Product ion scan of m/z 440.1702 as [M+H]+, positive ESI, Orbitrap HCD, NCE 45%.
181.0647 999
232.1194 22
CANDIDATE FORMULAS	C20H22ClN9O (-1.5 ppm), C17H34Cl2F2NO3P (+1.8 ppm), C15H30ClF3N3O4P (+3.3 ppm), C25H21N5O3 (-3.5 ppm); 92 CHNOPSFCl formulas within 5 ppm
FORMULA	C25H21N5O3
FRAGMENTS	181.0647 C13H9O+
SMILES	Cc1cc(NC(=O)C2c3ccccc3Oc3ccccc32)n(-c2nc(=O)c3c([nH]2)CCC3)n1
